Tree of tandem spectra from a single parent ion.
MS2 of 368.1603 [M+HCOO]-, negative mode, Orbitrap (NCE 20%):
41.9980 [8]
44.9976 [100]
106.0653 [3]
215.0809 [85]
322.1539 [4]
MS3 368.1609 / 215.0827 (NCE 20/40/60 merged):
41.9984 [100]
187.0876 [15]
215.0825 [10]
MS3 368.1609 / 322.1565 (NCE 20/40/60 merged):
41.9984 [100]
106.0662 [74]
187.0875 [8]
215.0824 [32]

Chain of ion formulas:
C20H22N3O4-, minus C8H11NO2 gives C12H11N2O2-
C20H22N3O4-, minus CH2O2 gives C19H20N3O2-
What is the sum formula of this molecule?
C19H21N3O2
Give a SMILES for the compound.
Cc1ccccc1NC(=O)NCC(O)c1ccc2c(ccn2C)c1
